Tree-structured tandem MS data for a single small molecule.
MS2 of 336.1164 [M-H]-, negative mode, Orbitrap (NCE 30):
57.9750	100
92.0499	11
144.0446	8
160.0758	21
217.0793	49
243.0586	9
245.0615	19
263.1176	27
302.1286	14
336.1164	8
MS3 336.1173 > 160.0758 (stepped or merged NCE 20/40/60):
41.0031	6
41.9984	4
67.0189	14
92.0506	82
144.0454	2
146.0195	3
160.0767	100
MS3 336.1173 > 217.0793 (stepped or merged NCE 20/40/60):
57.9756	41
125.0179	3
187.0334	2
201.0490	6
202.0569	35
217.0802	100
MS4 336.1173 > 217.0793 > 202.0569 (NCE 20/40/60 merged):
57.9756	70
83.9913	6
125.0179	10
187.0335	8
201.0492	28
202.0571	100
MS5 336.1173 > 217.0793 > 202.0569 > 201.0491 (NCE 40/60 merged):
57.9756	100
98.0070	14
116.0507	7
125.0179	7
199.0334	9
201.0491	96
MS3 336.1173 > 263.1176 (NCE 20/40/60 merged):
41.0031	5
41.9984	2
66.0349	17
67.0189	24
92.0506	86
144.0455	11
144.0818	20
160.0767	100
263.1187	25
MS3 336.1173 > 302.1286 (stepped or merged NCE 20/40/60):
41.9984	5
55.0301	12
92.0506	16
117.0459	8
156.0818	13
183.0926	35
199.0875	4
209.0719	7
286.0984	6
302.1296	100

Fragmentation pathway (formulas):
C19H18N3OS- -(C9H8N2S)-> C10H10NO-
C19H18N3OS- -(C7H5NO)-> C12H13N2S- -(CH3)-> C11H10N2S- -(H)-> C11H9N2S-
C19H18N3OS- -(C2H3NS)-> C17H15N2O-
C19H18N3OS- -(H2S)-> C19H16N3O-
Neutral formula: C19H19N3OS. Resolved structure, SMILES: CC1=C(C(=O)Nc2ccccc2)C(c2ccccc2)NC(=S)N1C. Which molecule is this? 1,6-dimethyl-N,4-diphenyl-2-thioxo-1,2,3,4-tetrahydropyrimidine-5-carboxamide.
